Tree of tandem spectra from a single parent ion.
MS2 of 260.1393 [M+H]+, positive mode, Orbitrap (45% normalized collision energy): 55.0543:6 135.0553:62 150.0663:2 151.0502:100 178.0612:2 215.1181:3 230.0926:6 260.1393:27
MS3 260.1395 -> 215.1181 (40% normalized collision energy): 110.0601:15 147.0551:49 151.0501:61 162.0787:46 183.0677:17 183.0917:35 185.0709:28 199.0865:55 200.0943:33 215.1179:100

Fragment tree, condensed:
C14H18N3O2+ -(CH3NO)-> C13H15N2O+
FORMULA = C14H17N3O2
SMILES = o1nc(-c2ccnc(OC)c2)nc1C(C)(C)C1CC1
